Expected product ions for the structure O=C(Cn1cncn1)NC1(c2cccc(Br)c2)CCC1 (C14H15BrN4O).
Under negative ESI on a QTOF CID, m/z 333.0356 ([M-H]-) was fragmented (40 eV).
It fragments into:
BEGIN PEAKS
68.025:0.68 C2H2N3-
68.029:0.60
78.919:0.41 Br-
80.026:0.14 C3H2N3-
82.042:0.46 C3H4N3-
108.021:0.46 C4H2N3O-
124.052:1.00
305.008:0.20 C12H10BrN4O-
END PEAKS
